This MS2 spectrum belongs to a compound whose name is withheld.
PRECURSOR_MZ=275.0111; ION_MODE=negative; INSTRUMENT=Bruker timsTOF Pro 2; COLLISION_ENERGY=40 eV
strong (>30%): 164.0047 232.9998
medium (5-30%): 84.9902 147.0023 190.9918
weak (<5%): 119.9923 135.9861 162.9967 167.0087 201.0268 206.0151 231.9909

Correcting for [M-H]-, the parent compound comes out at 275.0111 + 1.0073 = 276.0184 Da.
53 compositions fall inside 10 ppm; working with C10H7F3N2O2S (+1.2 ppm; RDBE 7).
MS2 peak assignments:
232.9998 C8H4F3N2OS-, loss of ketene (C2H2O)
190.9918 C8H3N2O2S-, loss of C2H3F3
164.0047 C7H4N2OS-, loss of C3H2F3O
162.9967 C7H3N2OS-, loss of C3H3F3O
147.0023 C7H3N2S-, loss of C3H3F3O2
84.9902 CF3O-, loss of C9H6N2OS
Rough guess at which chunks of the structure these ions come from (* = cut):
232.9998 *Nc1nc2ccc(OC(F)(F)F)cc2s1
190.9918 *Oc1ccc2nc(NC(*)=O)sc2c1
164.0047 *Nc1nc2ccc(O*)cc2s1
162.9967 *Nc1nc2ccc(O*)cc2s1
These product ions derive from CC(=O)Nc1nc2ccc(OC(F)(F)F)cc2s1, molecular formula C10H7F3N2O2S.
